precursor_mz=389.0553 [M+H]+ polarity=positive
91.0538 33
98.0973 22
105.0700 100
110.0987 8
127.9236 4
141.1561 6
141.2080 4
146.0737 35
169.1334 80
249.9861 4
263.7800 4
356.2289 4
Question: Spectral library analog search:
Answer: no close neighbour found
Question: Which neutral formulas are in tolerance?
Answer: C14H14F2N4O3S2 (+1.2 ppm), C16H15ClF6S (-1.8 ppm), C10H18F5N2O2PS2 (+3.3 ppm), C13H10F6N2O5 (-3.5 ppm), C16H17FO6S2 (+7.6 ppm); 227 CHNOPSFCl formulas within 10 ppm
Question: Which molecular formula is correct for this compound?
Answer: C14H14F2N4O3S2
Question: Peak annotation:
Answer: 249.9861 C10H2F2N3OS+; 91.0538 C7H7+
Question: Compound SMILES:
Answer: Cc1cc(N2CCCS2(=O)=O)ccc1C(=O)Nc1nnc(C(F)F)s1
Question: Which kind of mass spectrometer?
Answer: Bruker timsTOF Pro 2
Question: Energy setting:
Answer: 60 eV
Question: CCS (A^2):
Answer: 205.6
